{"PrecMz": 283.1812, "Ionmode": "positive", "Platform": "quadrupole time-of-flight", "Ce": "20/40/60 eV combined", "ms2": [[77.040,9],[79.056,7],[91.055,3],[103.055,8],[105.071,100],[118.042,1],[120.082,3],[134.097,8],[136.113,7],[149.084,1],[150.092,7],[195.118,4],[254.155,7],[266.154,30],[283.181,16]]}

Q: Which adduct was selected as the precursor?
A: [M+H]+
Q: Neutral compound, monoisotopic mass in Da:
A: 282.1732
Q: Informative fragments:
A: 91.055 = benzyl/tropylium, 77.040 = phenyl
Q: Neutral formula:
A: C18H22N2O
Q: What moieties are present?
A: amide, primary amine, benzene ring
Q: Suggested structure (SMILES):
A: C(=O)(C(CN)c1ccccc1)N(C)Cc1ccccc1C
